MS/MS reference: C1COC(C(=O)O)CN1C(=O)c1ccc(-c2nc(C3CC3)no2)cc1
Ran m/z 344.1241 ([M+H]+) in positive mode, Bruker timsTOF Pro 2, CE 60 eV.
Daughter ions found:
75.0230	6	C6H3+
76.0306	11	C6H4+
90.0336	2	C6H4N+
103.0183	10	C7H3O+
104.0260	100
115.0544	3
132.0210	7
140.0494	5	C10H6N+
